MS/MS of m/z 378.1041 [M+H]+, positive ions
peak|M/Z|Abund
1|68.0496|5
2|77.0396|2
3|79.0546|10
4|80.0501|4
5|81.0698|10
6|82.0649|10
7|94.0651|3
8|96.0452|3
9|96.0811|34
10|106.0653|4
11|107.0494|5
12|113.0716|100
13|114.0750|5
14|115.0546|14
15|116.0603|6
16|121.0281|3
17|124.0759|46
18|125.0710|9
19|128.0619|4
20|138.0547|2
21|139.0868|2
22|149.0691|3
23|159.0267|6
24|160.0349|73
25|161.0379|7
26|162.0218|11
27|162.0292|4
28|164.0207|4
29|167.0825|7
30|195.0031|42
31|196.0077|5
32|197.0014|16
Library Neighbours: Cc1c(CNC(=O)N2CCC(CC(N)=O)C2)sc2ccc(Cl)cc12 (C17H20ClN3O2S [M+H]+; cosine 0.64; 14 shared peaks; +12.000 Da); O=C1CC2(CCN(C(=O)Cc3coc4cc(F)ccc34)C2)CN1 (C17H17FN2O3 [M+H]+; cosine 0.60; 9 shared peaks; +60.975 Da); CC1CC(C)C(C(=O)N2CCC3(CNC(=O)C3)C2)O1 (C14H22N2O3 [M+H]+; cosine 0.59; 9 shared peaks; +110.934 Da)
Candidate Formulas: C13H17F2N5O4S (-0.3 ppm), C18H20ClN3O2S (+0.9 ppm), C10H18F3N5O5S (-3.3 ppm), C11H25ClN3O5PS (+7.2 ppm), C15H21ClF5NS (-9.3 ppm); 127 CHNOPSFCl formulas within 10 ppm
Formula: C18H20ClN3O2S
Precursor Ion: C18H21ClN3O2S+
Smiles: Cc1c(CNC(=O)N2CCC3(CNC(=O)C3)C2)sc2ccc(Cl)cc12
Instrument: Bruker timsTOF Pro 2
Collision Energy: 60 eV
Ccs: 196.1
